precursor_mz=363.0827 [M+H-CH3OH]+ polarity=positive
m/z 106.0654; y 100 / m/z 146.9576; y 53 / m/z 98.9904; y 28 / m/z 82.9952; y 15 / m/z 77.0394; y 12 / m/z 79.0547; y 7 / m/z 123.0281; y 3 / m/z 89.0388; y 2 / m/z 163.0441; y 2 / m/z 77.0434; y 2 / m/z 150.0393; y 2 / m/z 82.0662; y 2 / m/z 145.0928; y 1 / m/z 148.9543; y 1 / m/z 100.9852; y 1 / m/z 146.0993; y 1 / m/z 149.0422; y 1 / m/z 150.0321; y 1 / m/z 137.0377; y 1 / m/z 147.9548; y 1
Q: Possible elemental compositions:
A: C12H15N10O4P (+0.3 ppm), C18H22N2O4S2 (-1.2 ppm), C21H13F3N4O (-6.4 ppm), C12H22Cl2F2N4O4 (+7.7 ppm); 185 CHNOPSFCl formulas within 10 ppm
Q: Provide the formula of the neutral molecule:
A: C18H22N2O4S2
Q: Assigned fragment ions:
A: 146.9576 C4H3O2S2+, 106.0654 C7H8N+, 82.9952 C4H3S+, 79.0547 C6H7+, 77.0394 C6H5+
Q: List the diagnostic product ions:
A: 77.0394 = phenyl
Q: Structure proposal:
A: COCc1ccc(NC(=O)C2CCCN(S(=O)(=O)c3cccs3)C2)cc1
Q: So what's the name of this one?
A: N-[4-(methoxymethyl)phenyl]-1-(thiophene-2-sulfonyl)piperidine-3-carboxamide
Q: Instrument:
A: Bruker timsTOF Pro 2
Q: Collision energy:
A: 60 eV
Q: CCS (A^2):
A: 176.8
